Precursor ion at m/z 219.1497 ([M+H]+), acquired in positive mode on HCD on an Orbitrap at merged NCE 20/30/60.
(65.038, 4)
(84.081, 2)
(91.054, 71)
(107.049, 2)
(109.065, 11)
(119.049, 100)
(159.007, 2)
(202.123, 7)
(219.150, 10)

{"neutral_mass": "218.1419", "formula": "C13H18N2O", "fragments": "202.123 C13H16NO+; 119.049 C8H7O+; 91.054 C7H7+", "neutral_losses": "H3N (ammonia) to 202.123", "name": "1-(2-METHYLBENZOYL)PIPERIDIN-4-AMINE", "smiles": "Cc1ccccc1C(=O)N1CCC(N)CC1"}
